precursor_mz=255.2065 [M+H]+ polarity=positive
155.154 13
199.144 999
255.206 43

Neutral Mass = 254.1994
Formula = C14H26N2O2
Precursor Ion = C14H27N2O2+
Smiles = CC(C)(C)OC(=O)N1CCC2(CCCNC2)CC1
Instrument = Orbitrap ID-X
Collision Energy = NCE 15
